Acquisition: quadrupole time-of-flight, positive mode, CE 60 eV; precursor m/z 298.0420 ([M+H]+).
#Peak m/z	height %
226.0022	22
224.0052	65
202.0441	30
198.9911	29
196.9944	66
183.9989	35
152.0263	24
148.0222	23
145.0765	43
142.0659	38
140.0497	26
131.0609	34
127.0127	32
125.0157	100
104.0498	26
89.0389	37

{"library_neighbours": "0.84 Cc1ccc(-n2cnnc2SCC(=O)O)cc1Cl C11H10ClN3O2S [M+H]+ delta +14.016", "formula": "C12H12ClN3O2S", "precursor_ion": "C12H13ClN3O2S+", "groups": "ester; methoxy; thioether; benzene ring; aryl chloride", "smiles": "c1(-n2cnnc2SCC(=O)OC)ccc(C)c(Cl)c1"}
